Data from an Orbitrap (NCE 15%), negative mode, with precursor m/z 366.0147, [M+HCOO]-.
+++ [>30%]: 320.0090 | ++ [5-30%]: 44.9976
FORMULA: C15H13BrFNO
FRAGMENTS: 320.0090 C15H12BrFNO-
RDBE: 9
SMILES: CC(NC(=O)c1ccc(F)cc1)c1ccc(Br)cc1
